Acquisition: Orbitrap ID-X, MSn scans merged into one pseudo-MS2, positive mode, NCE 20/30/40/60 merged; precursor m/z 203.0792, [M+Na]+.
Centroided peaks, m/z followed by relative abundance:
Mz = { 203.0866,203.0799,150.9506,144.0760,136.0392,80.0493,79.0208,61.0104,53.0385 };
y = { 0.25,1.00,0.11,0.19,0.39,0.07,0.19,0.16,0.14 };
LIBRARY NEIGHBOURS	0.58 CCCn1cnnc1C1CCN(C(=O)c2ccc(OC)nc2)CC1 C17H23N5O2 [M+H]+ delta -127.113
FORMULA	C9H12N2O2
NAME	1-METHYL-4,5,6,7-TETRAHYDRO-1H-INDAZOLE-3-CARBOXYLIC ACID
SMILES	Cn1nc(C(=O)O)c2c1CCCC2
